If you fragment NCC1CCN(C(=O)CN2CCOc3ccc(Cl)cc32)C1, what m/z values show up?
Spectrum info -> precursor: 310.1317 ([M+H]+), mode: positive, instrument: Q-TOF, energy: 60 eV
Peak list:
ms2 <- data.frame(mz = c(91.0553, 99.0006, 111.0006, 118.0660, 119.0726, 125.0161, 126.0117, 126.9953, 141.0108, 146.0608, 147.0681, 154.0062, 167.0141, 182.0375),
  intensity = c(0.046, 0.252, 0.085, 0.042, 0.033, 0.024, 0.075, 0.360, 0.066, 0.149, 0.041, 1.000, 0.057, 0.777),
  ann = c("C7H7+", "C5H4Cl+", "C6H4Cl+", "C8H8N+", "C8H9N+", "C7H6Cl+", "C6H5ClN+", "C6H4ClO+", "C7H6ClO+", "C9H8NO+", NA, "C7H5ClNO+", NA, "C9H9ClNO+"))
